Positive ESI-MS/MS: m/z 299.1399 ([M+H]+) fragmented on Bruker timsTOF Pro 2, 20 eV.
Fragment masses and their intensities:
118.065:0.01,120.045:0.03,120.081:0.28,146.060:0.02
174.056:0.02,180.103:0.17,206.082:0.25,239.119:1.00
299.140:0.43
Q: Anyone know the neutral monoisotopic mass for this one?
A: 298.1317
Q: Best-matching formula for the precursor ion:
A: C17H19N2O3+
Q: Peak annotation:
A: 239.119 C15H15N2O+, 206.082 C11H12NO3+, 120.081 C8H10N+
Q: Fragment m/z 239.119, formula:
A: C15H15N2O+
Q: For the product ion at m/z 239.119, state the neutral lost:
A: C2H4O2
Q: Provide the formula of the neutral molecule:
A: C17H18N2O3
Q: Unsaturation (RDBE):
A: 10
Q: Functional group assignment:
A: ester, amide, methoxy, aniline nitrogen, benzene ring
Q: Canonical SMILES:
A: COC(=O)CNc1cc(C(=O)Nc2ccccc2)ccc1C
Q: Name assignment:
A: methyl 2-{[2-methyl-5-(phenylcarbamoyl)phenyl]amino}acetate
